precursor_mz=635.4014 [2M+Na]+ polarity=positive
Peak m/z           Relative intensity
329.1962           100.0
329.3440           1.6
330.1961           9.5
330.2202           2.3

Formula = C16H26N4O2
Precursor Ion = C32H52N8NaO4+
Instrument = Bruker timsTOF Pro 2
Collision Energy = 60 eV
Ccs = 281.6
